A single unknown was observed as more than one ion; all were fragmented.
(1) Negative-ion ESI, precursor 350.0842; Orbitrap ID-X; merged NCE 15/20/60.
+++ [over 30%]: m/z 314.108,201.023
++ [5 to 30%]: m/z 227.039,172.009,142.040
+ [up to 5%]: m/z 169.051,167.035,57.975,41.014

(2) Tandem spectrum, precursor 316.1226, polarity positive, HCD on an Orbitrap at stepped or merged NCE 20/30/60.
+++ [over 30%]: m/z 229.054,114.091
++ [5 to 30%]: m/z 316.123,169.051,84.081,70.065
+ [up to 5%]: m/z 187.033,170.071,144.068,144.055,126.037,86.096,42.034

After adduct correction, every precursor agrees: 315.1148 from 350.0842 as [M+Cl]-, 315.1153 from 316.1226 as [M+H]+.
formula: C15H17N5OS
fragments: from the [M+Cl]- precursor, 169.051 C9H5N4-
smiles: c1ccc2c(c1)[nH]c1nc(SCCN3CCOCC3)nnc12
